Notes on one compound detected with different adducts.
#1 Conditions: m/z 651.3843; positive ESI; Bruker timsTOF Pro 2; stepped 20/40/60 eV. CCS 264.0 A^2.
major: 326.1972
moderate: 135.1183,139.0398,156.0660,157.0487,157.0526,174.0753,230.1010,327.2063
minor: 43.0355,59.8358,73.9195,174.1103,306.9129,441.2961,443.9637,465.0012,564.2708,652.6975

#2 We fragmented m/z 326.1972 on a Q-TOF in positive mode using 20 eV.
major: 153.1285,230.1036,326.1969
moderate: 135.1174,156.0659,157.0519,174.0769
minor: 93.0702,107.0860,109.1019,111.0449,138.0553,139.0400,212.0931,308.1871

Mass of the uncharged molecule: 325.1885 from 651.3843 as [2M+H]+, 325.1899 from 326.1972 as [M+H]+.
Question: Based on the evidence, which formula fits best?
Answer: C17H27NO5
Question: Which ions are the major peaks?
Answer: from the [M+H]+ precursor, 230.1036 C10H16NO5+, 174.0769 C7H12NO4+, 157.0519 C10H7NO+, 153.1285 C10H17O+, 135.1174 C10H15+
Question: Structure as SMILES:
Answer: O=C(NC1CCOC2(CCCCC2)C1)C1=CC(O)C(O)C(O)C1
